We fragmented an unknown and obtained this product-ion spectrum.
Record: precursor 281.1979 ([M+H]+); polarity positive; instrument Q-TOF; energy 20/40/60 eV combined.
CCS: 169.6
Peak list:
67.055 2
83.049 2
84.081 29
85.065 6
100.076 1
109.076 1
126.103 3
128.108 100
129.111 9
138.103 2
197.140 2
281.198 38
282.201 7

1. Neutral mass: 280.1899
2. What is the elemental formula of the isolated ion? C14H25N4O2+
3. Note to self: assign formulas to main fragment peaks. 128.108 C7H14NO+; 85.065 C5H9O+; 84.081 C5H10N+
4. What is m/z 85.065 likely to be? C5H9O+
5. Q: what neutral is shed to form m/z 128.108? C7H11N3O
6. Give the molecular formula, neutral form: C14H24N4O2
7. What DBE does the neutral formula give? 5
8. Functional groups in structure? amide, tertiary amine, pyrazole
9. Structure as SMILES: Cc1nn(C)c(C)c1NC(=O)CN(C)CC1CCCO1
